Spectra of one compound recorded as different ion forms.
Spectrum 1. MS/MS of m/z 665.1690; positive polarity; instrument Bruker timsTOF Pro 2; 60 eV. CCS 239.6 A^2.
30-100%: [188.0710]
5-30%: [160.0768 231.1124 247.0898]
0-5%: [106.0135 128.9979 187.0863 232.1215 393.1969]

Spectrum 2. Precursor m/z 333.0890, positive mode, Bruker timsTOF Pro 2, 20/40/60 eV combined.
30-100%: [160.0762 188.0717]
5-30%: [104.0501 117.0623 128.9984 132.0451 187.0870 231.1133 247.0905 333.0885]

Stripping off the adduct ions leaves 332.0809 from 665.1690 as [2M+H]+; 332.0817 from 333.0890 as [M+H]+.
{"formula": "C14H15F3N2O2S", "fragments": "from the [M+H]+ precursor, 247.0905 C13H15N2OS+, 231.1133 C13H15N2O2+, 187.0870 C11H11N2O+, 160.0762 C10H10NO+, 128.9984 C3H4F3S+", "smiles": "O=C(NCCSC(F)(F)F)c1cccc(N2CCCC2=O)c1"}
